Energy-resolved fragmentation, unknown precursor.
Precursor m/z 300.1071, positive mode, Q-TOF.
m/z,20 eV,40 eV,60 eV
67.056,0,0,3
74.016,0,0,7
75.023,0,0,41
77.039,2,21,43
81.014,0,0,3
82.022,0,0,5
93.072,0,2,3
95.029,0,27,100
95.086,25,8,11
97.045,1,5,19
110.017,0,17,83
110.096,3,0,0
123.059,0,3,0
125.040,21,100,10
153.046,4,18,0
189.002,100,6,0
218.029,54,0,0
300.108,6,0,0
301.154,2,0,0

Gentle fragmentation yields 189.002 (C7H6FO3S+) as the main ion, while stronger fragmentation makes 95.029 (C6H4F+) the main ion.
- How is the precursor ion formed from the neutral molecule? [M+H-H2O]+
- What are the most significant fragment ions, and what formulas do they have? 218.029 C8H9FNO3S+, 189.002 C7H6FO3S+, 153.046 C4H11NO3S+, 125.040 C7H6FO+, 110.017 C6H3FO+, 97.045 C6H6F+, 95.086 C7H11+, 95.029 C6H4F+
- Elemental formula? C14H20FNO4S
- Proposed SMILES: COc1cc(S(=O)(=O)NCC2CCCCC2O)ccc1F
